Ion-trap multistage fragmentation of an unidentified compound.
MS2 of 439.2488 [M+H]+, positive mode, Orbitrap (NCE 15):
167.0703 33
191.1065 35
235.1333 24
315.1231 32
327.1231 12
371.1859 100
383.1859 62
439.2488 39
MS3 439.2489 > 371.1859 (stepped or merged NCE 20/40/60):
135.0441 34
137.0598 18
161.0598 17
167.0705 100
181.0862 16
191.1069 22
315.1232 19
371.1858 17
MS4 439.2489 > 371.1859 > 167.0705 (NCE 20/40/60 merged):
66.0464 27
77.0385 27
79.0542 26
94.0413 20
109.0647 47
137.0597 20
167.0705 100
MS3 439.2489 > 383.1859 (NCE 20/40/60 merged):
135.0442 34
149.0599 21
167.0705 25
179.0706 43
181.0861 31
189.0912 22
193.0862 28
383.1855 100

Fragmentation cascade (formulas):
C27H35O5+ -(C5H8)-> C22H27O5+ -(C13H16O2)-> C9H11O3+
C27H35O5+ -(C4H8)-> C23H27O5+
Formula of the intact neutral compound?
C27H34O5
Identify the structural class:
Isoflavonoids / O-methylated isoflavonoids
How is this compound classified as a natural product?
Shikimates and Phenylpropanoids; Isoflavonoids; Isoflavanones
What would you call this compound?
Licorisoflavan A
Connectivity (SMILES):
COc1cc2c(c(OC)c1CC=C(C)C)CC(c1ccc(O)c(CC=C(C)C)c1O)CO2
Family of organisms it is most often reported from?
Fabaceae
